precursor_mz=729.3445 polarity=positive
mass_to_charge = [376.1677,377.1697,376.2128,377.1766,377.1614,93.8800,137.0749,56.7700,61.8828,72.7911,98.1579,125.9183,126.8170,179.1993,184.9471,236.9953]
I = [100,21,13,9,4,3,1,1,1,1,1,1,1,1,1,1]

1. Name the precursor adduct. [2M+Na]+
2. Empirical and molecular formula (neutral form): C17H27N3O3S
3. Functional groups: aniline nitrogen, sulfonamide, benzene ring, piperazine, morpholine
4. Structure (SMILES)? Cc1cc(C)c(N2CCN(S(=O)(=O)N3CCOCC3)CC2)c(C)c1
5. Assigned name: 4-{[4-(2,4,6-trimethylphenyl)piperazin-1-yl]sulfonyl}morpholine
6. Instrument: Bruker timsTOF Pro 2
7. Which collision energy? 60 eV
8. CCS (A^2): 283.2
